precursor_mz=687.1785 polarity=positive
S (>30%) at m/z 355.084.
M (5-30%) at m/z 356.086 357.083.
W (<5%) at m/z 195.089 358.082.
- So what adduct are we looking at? [2M+Na]+
- What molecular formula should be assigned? C15H16N4O3S
- What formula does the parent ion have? C30H32N8NaO6S2+
- Can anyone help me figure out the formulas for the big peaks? 195.089 C11H12N2Na+
- Can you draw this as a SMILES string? Cc1nc(CS(=O)(=O)c2nccn2-c2ccc(C)c(C)c2)no1
- MS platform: Bruker timsTOF Pro 2
- Energy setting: 40 eV
- CCS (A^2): 257.6
